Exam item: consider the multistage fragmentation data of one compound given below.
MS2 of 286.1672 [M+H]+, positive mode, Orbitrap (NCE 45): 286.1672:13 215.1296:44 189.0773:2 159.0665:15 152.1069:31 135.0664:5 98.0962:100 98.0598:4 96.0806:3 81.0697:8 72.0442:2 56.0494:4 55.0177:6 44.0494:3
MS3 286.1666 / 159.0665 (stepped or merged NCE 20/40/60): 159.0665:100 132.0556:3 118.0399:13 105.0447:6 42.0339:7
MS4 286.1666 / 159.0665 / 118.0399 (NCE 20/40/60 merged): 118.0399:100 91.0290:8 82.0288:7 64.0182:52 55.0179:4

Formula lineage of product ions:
C15H20N5O+, minus C7H13NO gives C8H7N4+, minus C2H3N gives C6H4N3+
formula	C15H19N5O
smiles	C1(C)CCC(Nc2ncnc3[nH]ccc23)CN1C(=O)C=C
